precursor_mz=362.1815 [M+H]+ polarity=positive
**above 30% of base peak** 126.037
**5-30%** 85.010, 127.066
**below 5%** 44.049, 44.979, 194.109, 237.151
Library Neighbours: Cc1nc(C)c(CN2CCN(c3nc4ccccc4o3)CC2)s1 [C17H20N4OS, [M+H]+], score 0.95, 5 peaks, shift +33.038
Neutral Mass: 361.1736
Formula: C18H24FN5S
Precursor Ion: C18H25FN5S+
Smiles: C12CN(Cc3sc(C)nc3C)CC1CN(c1ncnc(CC)c1F)C2
Instrument: Orbitrap ID-X
Collision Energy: 60% (normalized)
